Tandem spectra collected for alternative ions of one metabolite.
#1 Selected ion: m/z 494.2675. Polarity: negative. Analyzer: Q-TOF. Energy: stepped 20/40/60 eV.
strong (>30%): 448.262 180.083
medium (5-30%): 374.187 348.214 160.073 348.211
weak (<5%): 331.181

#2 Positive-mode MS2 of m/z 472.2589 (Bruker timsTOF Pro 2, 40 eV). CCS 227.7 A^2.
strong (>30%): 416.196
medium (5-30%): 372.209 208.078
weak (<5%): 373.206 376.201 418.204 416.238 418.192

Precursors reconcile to 449.2693 from 494.2675 as [M+HCOO]-, 449.2697 from 472.2589 as [M+Na]+.
{"formula": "C24H36FN3O4", "fragments": "from the [M+Na]+ precursor, 416.196 C20H28FN3NaO4+, 208.078 C11H11FNO2+", "smiles": "CC(C)(C)OC(=O)NCC1CCC(CNC(=O)c2ccc(N3CCOCC3)c(F)c2)CC1"}
